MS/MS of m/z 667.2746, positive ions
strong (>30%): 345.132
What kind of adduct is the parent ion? [2M+Na]+. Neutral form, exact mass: 322.1430. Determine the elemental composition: C18H18N4O2. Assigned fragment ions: 345.132 C18H18N4NaO2+. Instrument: Bruker timsTOF Pro 2. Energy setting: 20/40/60 eV combined. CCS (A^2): 260.1.
